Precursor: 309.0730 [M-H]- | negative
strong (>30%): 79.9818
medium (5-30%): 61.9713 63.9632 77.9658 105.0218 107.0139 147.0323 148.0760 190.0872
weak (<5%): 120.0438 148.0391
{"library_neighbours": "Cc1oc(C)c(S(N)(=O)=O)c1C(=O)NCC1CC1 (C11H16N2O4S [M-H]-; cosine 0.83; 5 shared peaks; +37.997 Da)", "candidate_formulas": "C11H16F2N2O4S (+1.3 ppm), C14H13ClF2N4 (+1.9 ppm), C13H17ClF2O4 (+6.2 ppm), C12H17F2O5P (+6.8 ppm), C8H18Cl2F2N4O2 (+9.0 ppm); 68 CHNOPSFCl formulas within 10 ppm", "formula": "C11H16F2N2O4S", "fragments": "190.0872 C11H12NO2-, 148.0760 C9H10NO-, 107.0139 C6H3O2-, 79.9818 H2NO2S-, 77.9658 NO2S-, 63.9632 O2S-, 61.9713 NOS-", "smiles": "CCCN(CC(F)F)C(=O)c1cc(S(N)(=O)=O)c(C)o1", "name": "N-(2,2-difluoroethyl)-5-methyl-N-propyl-4-sulfamoylfuran-2-carboxamide", "instrument": "Bruker timsTOF Pro 2", "collision_energy": "40 eV", "ccs": "171.4"}
